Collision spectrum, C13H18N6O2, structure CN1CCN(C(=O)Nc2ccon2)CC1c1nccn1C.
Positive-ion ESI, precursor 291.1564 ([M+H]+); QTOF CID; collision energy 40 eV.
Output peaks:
Intense (> 30 %): 83.0604 [C4H7N2+], 97.0764 [C5H9N2+], 99.0921 [C5H11N2+], 111.0195 [C4H3N2O2+]
Moderate (5–30 %): 70.0653 [C4H8N+], 209.1046 [C9H13N4O2+]
Faint (≤ 5 %): 69.0077 [C2HN2O+], 82.0528 [C4H6N2+], 85.0763 [C4H9N2+], 125.0710 [C6H9N2O+], 152.0453 [C6H6N3O2+], 178.0619 [C8H8N3O2+]
CCS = 161.0
